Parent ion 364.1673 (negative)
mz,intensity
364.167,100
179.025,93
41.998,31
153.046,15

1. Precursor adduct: [M-H]-
2. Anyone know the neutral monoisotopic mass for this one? 365.1751
3. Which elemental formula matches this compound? C18H24FN3O4
4. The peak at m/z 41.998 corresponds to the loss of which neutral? C17H23FN2O3
5. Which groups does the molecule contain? amide; alcohol; urea; benzene ring; morpholine; aryl fluoride
6. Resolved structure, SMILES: NC(=O)c1cc(NC(=O)N2CCOCC2C2CCCCC2O)ccc1F
7. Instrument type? Orbitrap ID-X
8. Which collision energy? 20% (normalized)
